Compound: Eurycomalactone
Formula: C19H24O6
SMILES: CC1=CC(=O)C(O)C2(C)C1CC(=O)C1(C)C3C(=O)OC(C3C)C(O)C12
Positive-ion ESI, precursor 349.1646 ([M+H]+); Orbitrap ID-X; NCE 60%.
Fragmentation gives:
Tall [30-100%]: [123.0435 / 105.0695 / 133.0640 / 69.0333 / 109.0647]
